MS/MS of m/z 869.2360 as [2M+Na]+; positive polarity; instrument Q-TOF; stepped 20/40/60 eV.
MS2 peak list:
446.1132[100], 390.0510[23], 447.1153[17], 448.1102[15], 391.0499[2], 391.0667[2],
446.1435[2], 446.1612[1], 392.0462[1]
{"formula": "C19H23Cl2N5O2"}
